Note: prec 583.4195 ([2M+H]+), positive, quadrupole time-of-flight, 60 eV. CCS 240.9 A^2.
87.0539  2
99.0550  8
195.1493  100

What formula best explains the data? C15H25N5O. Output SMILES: CCc1nncn1CCNC(=O)N1CCC2CCCCC21.
